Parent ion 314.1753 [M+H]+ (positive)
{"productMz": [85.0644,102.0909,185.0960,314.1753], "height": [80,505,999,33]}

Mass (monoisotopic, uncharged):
313.1678
Which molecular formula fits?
C19H23NO3
Label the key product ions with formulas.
185.0960 C13H13O+; 102.0909 C5H12NO+; 85.0644 C5H9O+
Structure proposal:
COc1ccc2cc(C(C)C(=O)NCC3CCCO3)ccc2c1
Instrument:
Orbitrap ID-X
Collision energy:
30% (normalized)
